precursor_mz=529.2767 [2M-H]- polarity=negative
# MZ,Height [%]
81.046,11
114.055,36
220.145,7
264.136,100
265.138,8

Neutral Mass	265.1426
Formula	C13H19N3O3
Rdbe	6
Smiles	Cc1nccn1CCCC(=O)N1CCC(C(=O)O)C1
Instrument	Bruker timsTOF Pro 2
Collision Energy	40 eV
Ccs	230.4
